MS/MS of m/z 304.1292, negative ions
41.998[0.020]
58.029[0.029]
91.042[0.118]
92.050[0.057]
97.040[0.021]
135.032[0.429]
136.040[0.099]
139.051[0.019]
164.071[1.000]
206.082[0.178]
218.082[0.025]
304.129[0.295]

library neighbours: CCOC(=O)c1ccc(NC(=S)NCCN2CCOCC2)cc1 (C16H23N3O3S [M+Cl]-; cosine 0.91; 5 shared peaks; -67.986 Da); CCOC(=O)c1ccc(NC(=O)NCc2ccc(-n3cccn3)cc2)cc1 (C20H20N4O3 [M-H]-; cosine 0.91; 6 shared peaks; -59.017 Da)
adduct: [M-H]-
neutral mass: 305.1376
candidate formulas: C9H20N7O3P (-0.2 ppm), C10H19F4N3O3 (+0.7 ppm), C16H20FN3S (+0.9 ppm), C15H22ClF2NO (+2.2 ppm), C15H19N3O4 (-3.5 ppm); 12 CHNOPSFCl formulas within 5 ppm
formula: C15H19N3O4
fragments: 206.082 C11H12NO3-, 164.071 C9H10NO2-, 136.040 C7H6NO2-, 135.032 C7H5NO2-, 91.042 C6H5N-
groups: ester; amide; lactam; secondary amine; benzene ring; piperazine
smiles: CCOC(=O)c1ccccc1NC(=O)CC1NCCNC1=O
instrument: Orbitrap ID-X
collision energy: merged NCE 20/30/60
